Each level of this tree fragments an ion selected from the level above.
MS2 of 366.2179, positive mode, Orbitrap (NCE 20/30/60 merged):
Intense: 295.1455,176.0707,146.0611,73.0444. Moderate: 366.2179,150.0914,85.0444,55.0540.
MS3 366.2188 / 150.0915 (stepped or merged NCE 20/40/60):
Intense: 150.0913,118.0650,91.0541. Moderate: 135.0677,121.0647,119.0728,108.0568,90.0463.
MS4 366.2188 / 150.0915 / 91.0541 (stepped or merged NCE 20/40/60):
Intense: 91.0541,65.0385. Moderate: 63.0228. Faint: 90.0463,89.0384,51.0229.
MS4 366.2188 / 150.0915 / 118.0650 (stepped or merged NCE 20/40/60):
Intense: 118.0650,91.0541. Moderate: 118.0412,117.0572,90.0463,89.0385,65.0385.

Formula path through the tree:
C19H29FN3O3+, minus C10H17FN2O2 gives C9H12NO+, minus C2H5NO gives C7H7+
C19H29FN3O3+, minus C10H17FN2O2 gives C9H12NO+, minus CH4O gives C8H8N+
Ionization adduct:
[M+H]+
Empirical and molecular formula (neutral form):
C19H28FN3O3
Can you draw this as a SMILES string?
COc1ccccc1C(CNC(=O)N1CCC(F)(CO)C1)N1CCCC1
